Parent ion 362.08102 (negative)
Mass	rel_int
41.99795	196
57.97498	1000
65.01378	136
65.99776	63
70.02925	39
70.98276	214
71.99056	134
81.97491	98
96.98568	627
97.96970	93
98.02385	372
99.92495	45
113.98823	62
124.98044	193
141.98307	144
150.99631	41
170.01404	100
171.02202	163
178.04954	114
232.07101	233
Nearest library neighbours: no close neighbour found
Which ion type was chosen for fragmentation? [M-H]-
Exact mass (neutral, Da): 363.0889
Elemental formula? C16H17N3O5S
For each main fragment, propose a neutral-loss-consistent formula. 171.02202 C6H7N2O2S-, 124.98044 C4HN2OS-, 98.02385 C4H4NO2-, 96.98568 C3HN2S-, 41.99795 CNO-
Key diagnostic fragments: 41.99795 = cyanate
Hydrogen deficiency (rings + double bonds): 10
Exam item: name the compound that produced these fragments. ethyl 2-({[1-(furan-2-ylmethyl)-5-oxopyrrolidin-3-yl]carbonyl}amino)-1,3-thiazole-4-carboxylate
Q: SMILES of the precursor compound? c1ccoc1CN1CC(C(=O)Nc2nc(C(=O)OCC)cs2)CC1=O
Instrument: Orbitrap ID-X
Which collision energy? NCE 60%
